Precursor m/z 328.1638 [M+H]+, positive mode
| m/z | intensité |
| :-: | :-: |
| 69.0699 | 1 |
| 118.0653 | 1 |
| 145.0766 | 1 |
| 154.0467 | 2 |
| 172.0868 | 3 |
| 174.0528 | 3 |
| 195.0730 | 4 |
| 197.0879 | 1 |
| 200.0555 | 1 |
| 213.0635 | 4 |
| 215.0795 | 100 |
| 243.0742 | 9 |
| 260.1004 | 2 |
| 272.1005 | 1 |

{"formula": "C16H20F3N3O", "fragments": "243.0742 C11H10F3N2O+, 215.0795 C10H10F3N2+, 213.0635 C10H8F3N2+, 195.0730 C10H9F2N2+, 174.0528 C8H7F3N+", "smiles": "Cc1nc2c(c(C(F)(F)F)n1)CC(C(=O)N1CCC1(C)C)CC2", "instrument": "Bruker timsTOF Pro 2", "collision_energy": "40 eV", "ccs": "173.1"}
